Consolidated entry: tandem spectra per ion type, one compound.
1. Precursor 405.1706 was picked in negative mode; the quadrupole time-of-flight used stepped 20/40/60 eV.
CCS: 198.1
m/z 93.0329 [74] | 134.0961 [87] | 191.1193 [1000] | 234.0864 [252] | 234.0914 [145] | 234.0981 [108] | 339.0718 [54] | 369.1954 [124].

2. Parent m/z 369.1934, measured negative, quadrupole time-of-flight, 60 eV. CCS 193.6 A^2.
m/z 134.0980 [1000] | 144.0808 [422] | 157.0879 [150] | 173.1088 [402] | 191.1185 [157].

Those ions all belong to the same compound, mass 370.2012 from 405.1706 as [M+Cl]-, 370.2007 from 369.1934 as [M-H]-.
Formula: C20H26N4O3
Fragments: from the [M-H]- precursor, 191.1185 C11H15N2O-, 173.1088 C11H13N2-, 144.0808 C10H10N-, 134.0980 C9H12N-
Smiles: CCOc1ncccc1CNC(=O)NCC(=O)Nc1c(C)cc(C)cc1C
